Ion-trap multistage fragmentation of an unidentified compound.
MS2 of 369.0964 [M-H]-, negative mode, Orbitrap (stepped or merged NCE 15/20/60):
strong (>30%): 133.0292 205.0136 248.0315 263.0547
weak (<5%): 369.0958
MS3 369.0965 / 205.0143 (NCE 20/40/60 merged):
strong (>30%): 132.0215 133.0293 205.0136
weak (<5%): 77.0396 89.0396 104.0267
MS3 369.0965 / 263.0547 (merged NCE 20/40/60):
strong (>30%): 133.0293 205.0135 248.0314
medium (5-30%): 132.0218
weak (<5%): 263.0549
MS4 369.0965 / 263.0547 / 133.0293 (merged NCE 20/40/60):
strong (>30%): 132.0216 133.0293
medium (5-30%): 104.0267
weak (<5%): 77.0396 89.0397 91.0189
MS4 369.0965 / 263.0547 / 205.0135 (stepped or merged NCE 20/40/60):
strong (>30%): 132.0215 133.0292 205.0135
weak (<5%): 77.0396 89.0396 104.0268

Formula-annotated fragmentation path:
C20H17O7-, minus C10H12O2 gives C10H5O5-
C20H17O7-, minus C7H6O gives C13H11O6-, minus C5H6O4 gives C8H5O2-
C20H17O7-, minus C7H6O gives C13H11O6-, minus C3H6O gives C10H5O5-
formula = C20H18O7
smiles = COC(=O)C1(Cc2ccc(O)cc2)OC(=O)C(OC)=C1c1ccc(O)cc1
name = 2-O-methylbutyrolactone II
main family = Trichocomaceae
